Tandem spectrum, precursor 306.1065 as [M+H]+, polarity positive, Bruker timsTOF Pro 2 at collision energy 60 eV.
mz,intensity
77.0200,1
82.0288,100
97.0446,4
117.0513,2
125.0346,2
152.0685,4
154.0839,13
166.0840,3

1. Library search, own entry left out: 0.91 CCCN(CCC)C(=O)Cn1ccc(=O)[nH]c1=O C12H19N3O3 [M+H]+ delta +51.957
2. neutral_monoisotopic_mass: 305.0987
3. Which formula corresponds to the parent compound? C12H14F3N3O3
4. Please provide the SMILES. O=C(Cn1ccc(=O)[nH]c1=O)N1CCCC(C(F)(F)F)C1
